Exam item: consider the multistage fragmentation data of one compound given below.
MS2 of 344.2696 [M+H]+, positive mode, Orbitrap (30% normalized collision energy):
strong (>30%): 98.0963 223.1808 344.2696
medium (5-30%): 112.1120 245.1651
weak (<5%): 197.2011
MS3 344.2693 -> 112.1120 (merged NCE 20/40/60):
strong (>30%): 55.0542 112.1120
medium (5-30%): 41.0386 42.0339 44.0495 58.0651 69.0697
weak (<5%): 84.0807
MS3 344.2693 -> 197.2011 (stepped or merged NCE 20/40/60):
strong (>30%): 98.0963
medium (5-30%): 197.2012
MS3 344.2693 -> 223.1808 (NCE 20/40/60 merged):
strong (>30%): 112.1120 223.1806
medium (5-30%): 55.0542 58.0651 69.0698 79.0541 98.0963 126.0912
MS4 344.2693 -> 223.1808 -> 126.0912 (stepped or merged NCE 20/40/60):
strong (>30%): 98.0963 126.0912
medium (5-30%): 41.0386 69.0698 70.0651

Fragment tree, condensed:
C21H34N3O+ -(C14H20N2O)-> C7H14N+
C21H34N3O+ -(C9H9NO)-> C12H25N2+
C21H34N3O+ -(C8H11N)-> C13H23N2O+ -(C6H11N)-> C7H12NO+
FORMULA	C21H33N3O
SMILES	Cc1cccc(NC(=O)N2CCC(CN3CCCC(C)C3)CC2)c1C
NAME	N-(2,3-dimethylphenyl)-4-[(3-methylpiperidin-1-yl)methyl]piperidine-1-carboxamide
